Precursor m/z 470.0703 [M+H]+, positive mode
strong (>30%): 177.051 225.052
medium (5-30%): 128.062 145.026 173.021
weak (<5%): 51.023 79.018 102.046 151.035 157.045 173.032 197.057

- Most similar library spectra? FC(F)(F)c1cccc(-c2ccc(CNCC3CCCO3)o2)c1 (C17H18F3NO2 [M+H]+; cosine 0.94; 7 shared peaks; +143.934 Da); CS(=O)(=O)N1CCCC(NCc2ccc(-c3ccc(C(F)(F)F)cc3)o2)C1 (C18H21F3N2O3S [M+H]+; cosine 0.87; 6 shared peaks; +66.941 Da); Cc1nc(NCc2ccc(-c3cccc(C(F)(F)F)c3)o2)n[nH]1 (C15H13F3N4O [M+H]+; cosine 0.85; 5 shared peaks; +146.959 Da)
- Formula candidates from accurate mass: C21H18F3NO4S2 (+0.2 ppm), C12H22Cl2F5N3O4S (+0.4 ppm), C18H17ClF5N3O2S (-4.2 ppm); 198 CHNOPSFCl formulas within 5 ppm
- What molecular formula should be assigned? C21H18F3NO4S2
- Deduced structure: O=C(c1cccs1)N(Cc1ccc(-c2cccc(C(F)(F)F)c2)o1)C1CCS(=O)(=O)C1
- MS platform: Orbitrap ID-X, MSn scans merged into one pseudo-MS2
- Collision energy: merged NCE 15/20/40/60
